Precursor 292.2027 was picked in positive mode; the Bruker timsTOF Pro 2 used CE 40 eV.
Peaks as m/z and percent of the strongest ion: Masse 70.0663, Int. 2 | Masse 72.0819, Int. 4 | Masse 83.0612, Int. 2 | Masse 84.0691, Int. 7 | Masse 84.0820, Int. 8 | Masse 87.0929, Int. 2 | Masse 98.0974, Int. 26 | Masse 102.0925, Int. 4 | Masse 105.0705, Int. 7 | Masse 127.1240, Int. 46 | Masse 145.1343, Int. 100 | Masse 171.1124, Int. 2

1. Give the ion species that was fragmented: [M+H]+
2. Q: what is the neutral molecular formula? C16H25N3O2
3. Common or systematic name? 4-(2-hydroxypropyl)-N-(2-phenylethyl)piperazine-1-carboxamide
4. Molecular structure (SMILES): CC(O)CN1CCN(C(=O)NCCc2ccccc2)CC1
